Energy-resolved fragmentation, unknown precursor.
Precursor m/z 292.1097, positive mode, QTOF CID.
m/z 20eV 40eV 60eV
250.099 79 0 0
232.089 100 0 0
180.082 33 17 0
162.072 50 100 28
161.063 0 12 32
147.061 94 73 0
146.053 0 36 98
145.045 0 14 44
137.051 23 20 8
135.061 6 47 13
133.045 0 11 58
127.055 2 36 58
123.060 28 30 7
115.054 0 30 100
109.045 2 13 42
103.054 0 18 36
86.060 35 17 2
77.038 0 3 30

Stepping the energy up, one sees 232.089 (C12H11FN3O+) lose its lead to 115.054 (C9H7+).
Q: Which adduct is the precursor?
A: [M+H]+
Q: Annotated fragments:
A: 250.099 C12H13FN3O2+; 232.089 C12H11FN3O+; 180.082 C10H11FNO+; 162.072 C10H9FN+; 161.063 C10H8FN+; 147.061 C10H8F+; 146.053 C10H7F+; 145.045 C10H6F+
Q: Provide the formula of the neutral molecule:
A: C14H14FN3O3
Q: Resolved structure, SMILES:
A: Cc1nc(C(=O)N2CC(O)CC2c2ccc(F)cc2)no1
